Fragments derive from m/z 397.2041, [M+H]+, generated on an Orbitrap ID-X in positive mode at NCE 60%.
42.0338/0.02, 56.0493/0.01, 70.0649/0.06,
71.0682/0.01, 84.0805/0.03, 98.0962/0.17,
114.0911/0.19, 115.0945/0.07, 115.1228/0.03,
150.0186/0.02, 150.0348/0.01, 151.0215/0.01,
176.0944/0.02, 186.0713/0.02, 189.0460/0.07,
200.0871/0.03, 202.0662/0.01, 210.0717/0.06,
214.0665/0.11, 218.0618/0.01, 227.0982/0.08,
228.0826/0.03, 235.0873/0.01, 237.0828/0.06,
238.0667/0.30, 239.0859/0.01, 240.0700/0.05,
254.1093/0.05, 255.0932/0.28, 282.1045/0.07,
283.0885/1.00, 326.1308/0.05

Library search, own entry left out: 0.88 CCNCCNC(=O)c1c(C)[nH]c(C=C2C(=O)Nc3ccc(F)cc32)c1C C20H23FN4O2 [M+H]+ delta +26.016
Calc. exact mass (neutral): 396.1962
Formula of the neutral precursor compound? C22H25FN4O2
SMILES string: c1(C)[nH]c(C=C2C(=O)Nc3ccc(F)cc32)c(C)c1C(=O)NCCN1CCCC1
Record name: Toceranib
